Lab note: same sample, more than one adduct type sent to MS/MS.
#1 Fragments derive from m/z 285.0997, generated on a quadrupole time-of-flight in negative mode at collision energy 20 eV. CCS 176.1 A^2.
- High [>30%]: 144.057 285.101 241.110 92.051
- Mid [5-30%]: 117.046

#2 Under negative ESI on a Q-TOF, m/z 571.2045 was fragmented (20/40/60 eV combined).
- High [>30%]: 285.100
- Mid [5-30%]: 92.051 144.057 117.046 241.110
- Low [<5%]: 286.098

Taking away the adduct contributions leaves 286.1070 from 285.0997 as [M-H]-; 286.1059 from 571.2045 as [2M-H]-.
Which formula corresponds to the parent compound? C14H14N4O3. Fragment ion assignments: from the [2M-H]- precursor, 285.100 C14H13N4O3-; 241.110 C13H13N4O-; 144.057 C8H6N3-. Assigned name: 1-(2-phenyl-2H-1,2,3-triazole-4-carbonyl)pyrrolidine-3-carboxylic acid. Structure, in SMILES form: c1ccccc1-n1ncc(C(=O)N2CCC(C(=O)O)C2)n1.
